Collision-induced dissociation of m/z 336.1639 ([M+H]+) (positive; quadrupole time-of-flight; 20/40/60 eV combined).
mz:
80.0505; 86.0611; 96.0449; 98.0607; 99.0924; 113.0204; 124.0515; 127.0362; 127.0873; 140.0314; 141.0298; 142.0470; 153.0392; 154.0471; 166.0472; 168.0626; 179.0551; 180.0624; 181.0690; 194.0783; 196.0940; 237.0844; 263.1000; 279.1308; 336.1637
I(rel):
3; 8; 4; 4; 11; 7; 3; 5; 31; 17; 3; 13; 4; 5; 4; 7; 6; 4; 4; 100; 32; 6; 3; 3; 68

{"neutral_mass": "335.1558", "formula": "C16H19F2N5O", "precursor_ion": "C16H20F2N5O+", "fragments": "196.0940 C11H12F2N+, 194.0783 C11H10F2N+, 142.0470 C7H6F2N+, 140.0314 C7H4F2N+, 127.0873 C6H11N2O+", "rdbe": "9", "smiles": "CCn1cc(C(=O)NCC2CCN(c3ccc(F)c(F)c3)C2)nn1"}
